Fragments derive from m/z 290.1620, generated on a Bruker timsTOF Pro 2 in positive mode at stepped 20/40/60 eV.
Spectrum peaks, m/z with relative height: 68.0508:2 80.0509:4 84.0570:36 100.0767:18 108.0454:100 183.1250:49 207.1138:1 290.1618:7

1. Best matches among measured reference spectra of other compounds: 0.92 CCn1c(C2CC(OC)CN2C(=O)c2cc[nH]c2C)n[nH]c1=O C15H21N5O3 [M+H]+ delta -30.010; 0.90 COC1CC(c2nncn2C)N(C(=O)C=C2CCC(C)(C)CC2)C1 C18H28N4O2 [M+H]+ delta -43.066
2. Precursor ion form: [M+H]+
3. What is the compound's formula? C14H19N5O2
4. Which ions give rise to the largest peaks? 183.1250 C8H15N4O+, 108.0454 C6H6NO+, 84.0570 C3H6N3+
5. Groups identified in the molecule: amide, methoxy, pyrrolidine
6. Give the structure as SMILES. O(C)C1CC(c2nncn2C)N(C(=O)c2cc[nH]c2C)C1
7. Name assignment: 3-[(2S,4R)-4-methoxy-1-(2-methyl-1H-pyrrole-3-carbonyl)pyrrolidin-2-yl]-4-methyl-4H-1,2,4-triazole
